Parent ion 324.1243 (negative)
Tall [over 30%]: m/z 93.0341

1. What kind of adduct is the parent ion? [M-H]-
2. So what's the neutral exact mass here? 325.1314
3. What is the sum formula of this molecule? C19H19NO4
4. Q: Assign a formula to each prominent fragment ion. 93.0341 C6H5O-
5. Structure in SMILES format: O=C(O)c1cccc(C(=O)N2CCC(Oc3ccccc3)CC2)c1
6. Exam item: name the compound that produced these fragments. 3-(4-phenoxypiperidine-1-carbonyl)benzoic acid
7. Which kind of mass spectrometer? Bruker timsTOF Pro 2
8. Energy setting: 60 eV
9. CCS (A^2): 195.9
